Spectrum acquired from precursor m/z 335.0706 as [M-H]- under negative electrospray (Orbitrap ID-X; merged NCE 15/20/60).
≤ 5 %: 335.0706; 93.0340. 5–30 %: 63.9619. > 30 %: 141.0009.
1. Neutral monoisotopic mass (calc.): 336.0780
2. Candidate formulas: C18H13ClN4O (+0.3 ppm), C15H16N2O5S (-0.3 ppm), C12H17FN2O6S (-3.7 ppm); 53 CHNOPSFCl formulas within 5 ppm
3. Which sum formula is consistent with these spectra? C15H16N2O5S
4. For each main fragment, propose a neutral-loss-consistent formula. 141.0009 C6H5O2S-, 93.0340 C6H5O-, 63.9619 O2S-
5. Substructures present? carboxylic acid; sulfonamide; benzene ring; pyrrolidine
6. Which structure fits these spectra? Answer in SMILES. Cc1cc(C2CCCN2S(=O)(=O)c2ccccc2C(=O)O)on1
